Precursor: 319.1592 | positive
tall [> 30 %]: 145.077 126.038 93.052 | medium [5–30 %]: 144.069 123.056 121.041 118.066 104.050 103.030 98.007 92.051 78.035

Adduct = [M+H]+
Neutral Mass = 318.1514
Formula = C16H22N4OS
Fragments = 145.077 C9H9N2+, 126.038 C6H8NS+, 123.056 C6H7N2O+, 121.041 C6H5N2O+, 104.050 C7H6N+
Smiles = c1cnc(NC(C)C)c(C(=O)N(C)Cc2cnc(CC)s2)c1
Instrument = Bruker timsTOF Pro 2
Collision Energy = 60 eV
Ccs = 176.3
